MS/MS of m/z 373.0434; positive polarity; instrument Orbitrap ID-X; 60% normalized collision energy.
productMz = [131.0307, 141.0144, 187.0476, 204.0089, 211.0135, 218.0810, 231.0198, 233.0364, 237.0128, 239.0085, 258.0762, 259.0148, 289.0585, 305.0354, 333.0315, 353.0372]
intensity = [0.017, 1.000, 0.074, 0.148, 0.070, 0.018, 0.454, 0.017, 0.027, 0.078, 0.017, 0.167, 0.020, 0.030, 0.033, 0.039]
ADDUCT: [M+H]+
FORMULA: C16H9F5N2OS
SMILES: Cc1cc(C(F)(F)F)nc2sc(C(=O)c3ccc(F)cc3F)c(N)c12
